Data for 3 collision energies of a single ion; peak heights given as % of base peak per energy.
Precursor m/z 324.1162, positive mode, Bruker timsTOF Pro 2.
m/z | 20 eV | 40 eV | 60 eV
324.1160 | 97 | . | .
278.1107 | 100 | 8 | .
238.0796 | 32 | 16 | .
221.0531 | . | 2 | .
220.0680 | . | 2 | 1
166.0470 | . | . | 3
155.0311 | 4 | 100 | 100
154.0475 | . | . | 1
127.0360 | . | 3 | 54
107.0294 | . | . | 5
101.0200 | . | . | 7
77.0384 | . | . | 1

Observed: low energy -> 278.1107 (C14H14F2N3O+) base peak; high energy -> 155.0311 (C8H5F2O+) base peak.
So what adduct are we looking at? [M+H]+. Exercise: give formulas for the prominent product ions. 278.1107 C14H14F2N3O+; 238.0796 C11H10F2N3O+; 155.0311 C8H5F2O+; 127.0360 C7H5F2+. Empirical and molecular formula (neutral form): C15H15F2N3O3. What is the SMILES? Cc1cc(F)c(C(=O)Nc2cnn(C(C)(C)C(=O)O)c2)cc1F.
